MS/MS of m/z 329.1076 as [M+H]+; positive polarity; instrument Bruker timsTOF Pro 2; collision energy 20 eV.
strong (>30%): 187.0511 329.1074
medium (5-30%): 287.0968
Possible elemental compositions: C11H20O11 (-0.7 ppm), C16H16N4O2S (+2.8 ppm), C12H16N4O7 (-4.8 ppm), C19H18FO2P (-7.7 ppm); 72 CHNOPSFCl formulas within 10 ppm. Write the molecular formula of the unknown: C16H16N4O2S. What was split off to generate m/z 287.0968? C2H2O. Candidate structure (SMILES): CCc1nc(NC(=O)c2ccccc2-c2nnc(C)o2)sc1C.
